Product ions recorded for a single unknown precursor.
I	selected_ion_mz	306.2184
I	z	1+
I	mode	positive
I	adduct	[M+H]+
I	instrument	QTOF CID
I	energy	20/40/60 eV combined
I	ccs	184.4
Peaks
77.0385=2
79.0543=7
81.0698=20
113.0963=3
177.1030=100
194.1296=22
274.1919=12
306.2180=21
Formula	C17H27N3O2
Smiles	COC1CCC(NC(=O)c2cc(C3CCCCC3)n[nH]2)CC1
